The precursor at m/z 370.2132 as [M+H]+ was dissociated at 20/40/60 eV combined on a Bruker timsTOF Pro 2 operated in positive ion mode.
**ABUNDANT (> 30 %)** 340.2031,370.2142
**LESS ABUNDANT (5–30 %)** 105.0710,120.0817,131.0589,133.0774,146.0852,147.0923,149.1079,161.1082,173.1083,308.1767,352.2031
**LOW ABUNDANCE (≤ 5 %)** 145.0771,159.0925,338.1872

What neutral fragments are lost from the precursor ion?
H2O (water) to 352.2031; CH2O (formaldehyde) to 340.2031
Assigned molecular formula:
C21H27N3O3
In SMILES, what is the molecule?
COCc1cccc(CC(=O)N2CCc3c(ncn3C)C23CCOCC3)c1
